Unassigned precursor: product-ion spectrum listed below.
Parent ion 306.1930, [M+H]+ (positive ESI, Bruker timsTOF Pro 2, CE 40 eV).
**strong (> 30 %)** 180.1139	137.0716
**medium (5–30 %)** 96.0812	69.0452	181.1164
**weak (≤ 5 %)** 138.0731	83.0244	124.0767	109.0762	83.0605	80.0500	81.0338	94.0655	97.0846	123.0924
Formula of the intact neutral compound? C15H23N5O2
Identify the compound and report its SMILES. Cc1noc(C2CCN(Cc3nc(C(C)(C)C)no3)CC2)n1
